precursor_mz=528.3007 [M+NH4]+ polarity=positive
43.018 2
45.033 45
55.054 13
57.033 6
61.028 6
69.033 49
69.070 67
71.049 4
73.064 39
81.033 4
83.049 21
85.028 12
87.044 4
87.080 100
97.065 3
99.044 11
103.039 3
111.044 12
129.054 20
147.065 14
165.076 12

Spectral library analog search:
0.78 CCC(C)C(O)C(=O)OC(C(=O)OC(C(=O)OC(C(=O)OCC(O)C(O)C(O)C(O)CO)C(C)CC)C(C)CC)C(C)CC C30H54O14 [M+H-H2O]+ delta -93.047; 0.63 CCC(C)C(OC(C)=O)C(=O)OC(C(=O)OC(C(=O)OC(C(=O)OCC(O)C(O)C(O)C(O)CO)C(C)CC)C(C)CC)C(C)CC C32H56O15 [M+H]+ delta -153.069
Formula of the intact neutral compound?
C23H42O12
Formula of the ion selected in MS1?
C23H46NO12+
Structural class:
Organic acids and derivatives > Peptidomimetics > Depsipeptides
Which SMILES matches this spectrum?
CCC(C)C(O)C(=O)OC(C(=O)OC(C(=O)OCC(O)C(O)C(O)C(O)CO)C(C)CC)C(C)C
Instrument:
Orbitrap ID-X
Which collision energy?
NCE 60
